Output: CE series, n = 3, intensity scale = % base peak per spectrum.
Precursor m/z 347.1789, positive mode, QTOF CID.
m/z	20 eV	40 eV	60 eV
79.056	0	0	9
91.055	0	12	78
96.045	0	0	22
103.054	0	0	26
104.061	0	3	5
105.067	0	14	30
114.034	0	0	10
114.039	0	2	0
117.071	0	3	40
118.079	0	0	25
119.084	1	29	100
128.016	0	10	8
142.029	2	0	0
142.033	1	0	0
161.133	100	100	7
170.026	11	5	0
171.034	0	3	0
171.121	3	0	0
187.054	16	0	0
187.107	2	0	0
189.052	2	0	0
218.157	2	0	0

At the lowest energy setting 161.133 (C12H17+) is the base peak; at the highest, 119.084 (C9H11+) is.
ADDUCT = [M+H]+
FRAGMENTS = 170.026 C7H8NO2S+; 161.133 C12H17+; 128.016 C5H6NOS+; 119.084 C9H11+; 118.079 C9H10+; 117.071 C9H9+; 103.054 C8H7+; 96.045 C5H6NO+
FORMULA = C19H26N2O2S
SMILES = Cc1cc(CSCC(=O)NC(C)c2ccc(CC(C)C)cc2)on1
